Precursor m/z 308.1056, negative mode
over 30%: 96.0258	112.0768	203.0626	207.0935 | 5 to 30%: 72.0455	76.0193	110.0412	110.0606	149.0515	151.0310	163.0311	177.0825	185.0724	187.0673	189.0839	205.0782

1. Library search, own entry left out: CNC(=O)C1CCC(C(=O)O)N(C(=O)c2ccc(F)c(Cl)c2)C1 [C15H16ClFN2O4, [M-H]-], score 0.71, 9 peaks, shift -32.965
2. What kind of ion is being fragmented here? [M-H]-
3. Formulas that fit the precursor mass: C14H16FN3O4 (+1.3 ppm), C9H17ClFN7O2 (+4.0 ppm), C15H17F2N3S (+5.7 ppm); 39 CHNOPSFCl formulas within 10 ppm
4. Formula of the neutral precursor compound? C14H16FN3O4
5. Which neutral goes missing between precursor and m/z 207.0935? C3H3NO3
6. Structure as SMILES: CNC(=O)C1CCC(C(=O)O)N(C(=O)c2ccc(F)cn2)C1
7. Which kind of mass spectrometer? Bruker timsTOF Pro 2
8. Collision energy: 40 eV
9. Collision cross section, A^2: 167.7
